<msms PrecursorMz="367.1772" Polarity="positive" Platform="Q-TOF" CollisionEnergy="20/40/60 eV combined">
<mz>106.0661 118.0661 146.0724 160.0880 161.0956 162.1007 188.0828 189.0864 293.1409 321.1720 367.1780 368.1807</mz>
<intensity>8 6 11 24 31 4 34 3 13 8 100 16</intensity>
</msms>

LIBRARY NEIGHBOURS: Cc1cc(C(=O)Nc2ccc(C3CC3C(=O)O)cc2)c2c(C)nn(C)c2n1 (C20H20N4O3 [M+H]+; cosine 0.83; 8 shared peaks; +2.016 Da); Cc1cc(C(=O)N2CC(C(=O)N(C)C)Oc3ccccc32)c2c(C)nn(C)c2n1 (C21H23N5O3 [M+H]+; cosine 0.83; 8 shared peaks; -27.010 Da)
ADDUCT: [M+H]+
FORMULA: C20H22N4O3
FRAGMENTS: 293.1409 C17H17N4O+, 188.0828 C10H10N3O+, 160.0880 C9H10N3+, 146.0724 C8H8N3+, 106.0661 C7H8N+
GROUPS: carboxylic acid; amide; benzene ring; pyridine; pyrazole
SMILES: Cc1cc(C(=O)Nc2ccc(CC(C)C(=O)O)cc2)c2c(C)nn(C)c2n1
